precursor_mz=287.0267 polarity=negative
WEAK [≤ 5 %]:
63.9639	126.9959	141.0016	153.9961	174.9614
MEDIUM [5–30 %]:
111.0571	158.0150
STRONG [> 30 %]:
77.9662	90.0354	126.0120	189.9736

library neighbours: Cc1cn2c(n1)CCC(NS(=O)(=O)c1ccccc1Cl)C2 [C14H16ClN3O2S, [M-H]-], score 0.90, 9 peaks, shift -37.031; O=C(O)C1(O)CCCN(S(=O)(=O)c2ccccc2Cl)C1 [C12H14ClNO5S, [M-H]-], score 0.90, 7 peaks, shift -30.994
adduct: [M-H]-
formula: C11H13ClN2O3S
smiles: CN1CC(NS(=O)(=O)c2ccccc2Cl)CC1=O
instrument: Bruker timsTOF Pro 2
collision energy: 40 eV
ccs: 160.8
